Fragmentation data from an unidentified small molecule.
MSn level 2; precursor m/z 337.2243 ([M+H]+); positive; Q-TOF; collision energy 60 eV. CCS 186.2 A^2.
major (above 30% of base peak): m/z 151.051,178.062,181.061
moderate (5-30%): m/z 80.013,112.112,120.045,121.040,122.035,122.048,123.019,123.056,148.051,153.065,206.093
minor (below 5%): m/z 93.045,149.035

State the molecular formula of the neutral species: C17H28N4O3. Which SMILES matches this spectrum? COCCn1nc(C(=O)NCCCN2CCC(C)CC2)ccc1=O.
